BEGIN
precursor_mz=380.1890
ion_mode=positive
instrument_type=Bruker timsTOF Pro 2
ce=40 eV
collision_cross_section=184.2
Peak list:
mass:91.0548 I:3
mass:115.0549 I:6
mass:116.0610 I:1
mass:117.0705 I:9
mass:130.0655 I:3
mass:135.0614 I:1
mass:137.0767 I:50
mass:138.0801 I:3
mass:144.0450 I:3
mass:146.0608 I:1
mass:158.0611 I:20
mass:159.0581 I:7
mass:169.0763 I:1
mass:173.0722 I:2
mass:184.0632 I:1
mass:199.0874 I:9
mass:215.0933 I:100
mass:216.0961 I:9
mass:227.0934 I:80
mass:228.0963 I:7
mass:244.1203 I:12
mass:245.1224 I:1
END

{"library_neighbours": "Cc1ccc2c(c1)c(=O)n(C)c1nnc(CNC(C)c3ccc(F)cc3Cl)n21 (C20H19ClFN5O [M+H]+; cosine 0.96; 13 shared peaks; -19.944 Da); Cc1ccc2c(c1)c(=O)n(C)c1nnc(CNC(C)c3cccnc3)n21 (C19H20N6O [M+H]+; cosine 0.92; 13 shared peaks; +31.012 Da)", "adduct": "[M+H]+", "formula": "C21H22FN5O", "precursor_ion": "C21H23FN5O+", "fragments": "227.0934 C12H11N4O+; 215.0933 C11H11N4O+; 137.0767 C9H10F+", "rdbe": "13", "smiles": "Cc1ccc2c(c1)c(=O)n(C)c1nnc(CNC(C)c3ccc(C)c(F)c3)n21"}
